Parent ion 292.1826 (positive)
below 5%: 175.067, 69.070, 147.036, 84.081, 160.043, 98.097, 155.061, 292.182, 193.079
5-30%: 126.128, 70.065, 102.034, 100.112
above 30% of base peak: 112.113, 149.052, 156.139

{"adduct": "[M+H]+", "candidate_formulas": "C16H22FN3O (+2.2 ppm), C9H19F2N9 (+7.5 ppm), C13H26FN3OS (-9.4 ppm); 11 CHNOPSFCl formulas within 10 ppm", "formula": "C16H22FN3O", "precursor_ion": "C16H23FN3O+", "name": "3-fluoro-4-{[2-hydroxy-3-(4-methylpiperidin-1-yl)propyl]amino}benzonitrile", "smiles": "CC1CCN(CC(O)CNc2ccc(C#N)cc2F)CC1", "instrument": "Bruker timsTOF Pro 2", "collision_energy": "40 eV", "ccs": "172.3"}
